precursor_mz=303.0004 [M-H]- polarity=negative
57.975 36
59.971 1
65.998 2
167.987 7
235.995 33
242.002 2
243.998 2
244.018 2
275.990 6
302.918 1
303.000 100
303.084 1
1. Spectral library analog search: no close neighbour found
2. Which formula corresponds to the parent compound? C12H8N4O2S2
3. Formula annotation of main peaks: 275.990 C11H6N3O2S2-; 235.995 C9H6N3OS2-; 167.987 C5H2N3O2S-
4. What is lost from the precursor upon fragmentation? CHN (hydrogen cyanide) to 275.990
5. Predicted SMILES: N1C(=O)C(C#N)C(c2cccs2)c2c1[nH]c(=S)[nH]c2=O
6. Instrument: Orbitrap ID-X
7. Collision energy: NCE 20%
